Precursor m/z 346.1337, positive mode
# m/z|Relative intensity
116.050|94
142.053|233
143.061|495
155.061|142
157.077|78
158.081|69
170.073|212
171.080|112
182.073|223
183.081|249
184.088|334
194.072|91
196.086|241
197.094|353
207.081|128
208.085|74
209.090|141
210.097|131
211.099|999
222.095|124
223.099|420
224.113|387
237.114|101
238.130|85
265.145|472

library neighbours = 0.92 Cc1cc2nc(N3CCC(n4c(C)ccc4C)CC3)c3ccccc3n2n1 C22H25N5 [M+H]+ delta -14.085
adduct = [M+H]+
formula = C16H19N5O2S
fragments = 265.145 C16H17N4+, 223.099 C13H11N4+, 211.099 C12H11N4+
rdbe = 10
smiles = Cc1cc2nc(N3CCC(S(N)(=O)=O)CC3)c3ccccc3n2n1
instrument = Bruker timsTOF Pro 2
collision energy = 60 eV
ccs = 178.2
